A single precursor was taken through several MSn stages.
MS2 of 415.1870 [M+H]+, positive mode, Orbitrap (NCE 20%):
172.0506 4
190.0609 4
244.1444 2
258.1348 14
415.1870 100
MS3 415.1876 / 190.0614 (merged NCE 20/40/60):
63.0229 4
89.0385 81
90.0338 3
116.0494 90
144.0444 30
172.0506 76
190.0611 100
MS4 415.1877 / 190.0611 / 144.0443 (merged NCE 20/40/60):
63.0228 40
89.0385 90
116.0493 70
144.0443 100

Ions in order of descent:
C23H23N6O2+, minus C14H15N3 gives C9H8N3O2+, minus H2N2O gives C9H6NO+
{"formula": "C23H22N6O2", "name": "2-(1H-INDOL-3-YL)-1-{4-[5-(PYRIDIN-4-YL)-1H-PYRAZOLE-3-CARBONYL]PIPERAZIN-1-YL}ETHAN-1-ONE", "smiles": "C1CN(C(=O)Cc2c[nH]c3ccccc23)CCN1C(=O)c1cc(-c2ccncc2)n[nH]1"}
